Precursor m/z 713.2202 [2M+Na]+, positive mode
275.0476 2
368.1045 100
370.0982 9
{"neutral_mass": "345.1147", "formula": "C17H19N3O3S", "instrument": "Bruker timsTOF Pro 2", "collision_energy": "20/40/60 eV combined", "ccs": "258.5"}
